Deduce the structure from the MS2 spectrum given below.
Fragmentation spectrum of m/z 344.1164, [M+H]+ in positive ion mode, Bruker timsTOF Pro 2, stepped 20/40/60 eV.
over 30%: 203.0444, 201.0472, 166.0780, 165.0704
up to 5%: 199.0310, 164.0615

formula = C18H18ClN3O2
smiles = O=C(CNC(c1ccccc1)c1cccc(Cl)c1)N1CCNC1=O
name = 1-(2-{[(3-chlorophenyl)(phenyl)methyl]amino}acetyl)imidazolidin-2-one
